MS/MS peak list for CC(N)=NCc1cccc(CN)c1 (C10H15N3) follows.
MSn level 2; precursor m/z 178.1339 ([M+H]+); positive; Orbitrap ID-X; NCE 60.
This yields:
MZ & Rel. Int. \\
120.0807 & 83 \\
119.0729 & 26 \\
103.0541 & 38 \\
95.0490 & 39 \\
93.0697 & 40 \\
91.0540 & 100 \\
80.0493 & 26 \\
77.0384 & 15 \\
